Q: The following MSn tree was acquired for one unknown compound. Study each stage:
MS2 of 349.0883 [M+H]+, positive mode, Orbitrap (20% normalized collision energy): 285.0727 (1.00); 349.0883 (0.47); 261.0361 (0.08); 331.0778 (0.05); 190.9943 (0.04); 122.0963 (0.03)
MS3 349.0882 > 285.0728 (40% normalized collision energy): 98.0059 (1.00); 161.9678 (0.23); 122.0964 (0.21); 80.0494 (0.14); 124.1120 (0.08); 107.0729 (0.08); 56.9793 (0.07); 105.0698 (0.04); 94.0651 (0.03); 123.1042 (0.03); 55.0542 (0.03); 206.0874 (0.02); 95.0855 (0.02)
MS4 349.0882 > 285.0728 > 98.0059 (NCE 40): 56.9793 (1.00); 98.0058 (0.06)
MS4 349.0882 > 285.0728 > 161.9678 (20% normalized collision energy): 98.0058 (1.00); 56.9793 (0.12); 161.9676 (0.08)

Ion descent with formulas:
C13H21N2O5S2+ -(CH4O3)-> C12H17N2O2S2+ -(C8H13NO2S)-> C4H4NS+
C13H21N2O5S2+ -(CH4O3)-> C12H17N2O2S2+ -(C8H13N)-> C4H4NO2S2+
Q: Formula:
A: C13H20N2O5S2
Q: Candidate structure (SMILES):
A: Cc1ncc(S(=O)(=O)N2CCC(O)(C(C)(C)C(=O)O)CC2)s1
Q: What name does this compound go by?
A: 2-{4-hydroxy-1-[(2-methyl-1,3-thiazol-5-yl)sulfonyl]piperidin-4-yl}-2-methylpropanoic acid
